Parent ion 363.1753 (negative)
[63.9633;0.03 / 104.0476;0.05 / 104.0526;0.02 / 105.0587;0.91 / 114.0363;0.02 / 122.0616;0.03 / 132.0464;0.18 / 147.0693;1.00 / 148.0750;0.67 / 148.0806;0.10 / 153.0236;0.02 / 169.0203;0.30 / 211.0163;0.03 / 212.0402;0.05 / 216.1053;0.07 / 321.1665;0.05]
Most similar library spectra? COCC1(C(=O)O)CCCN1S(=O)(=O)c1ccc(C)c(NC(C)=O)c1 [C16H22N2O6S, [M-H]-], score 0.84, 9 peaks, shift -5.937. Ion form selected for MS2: [M-H]-. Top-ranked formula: C19H28N2O3S. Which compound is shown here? N-[2-methyl-5-({1,3,3-trimethylbicyclo[2.2.1]heptan-2-yl}sulfamoyl)phenyl]acetamide. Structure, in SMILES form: CC(=O)Nc1cc(S(=O)(=O)NC2C3(C)CCC(C3)C2(C)C)ccc1C. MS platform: Bruker timsTOF Pro 2. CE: 60 eV. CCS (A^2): 188.9.
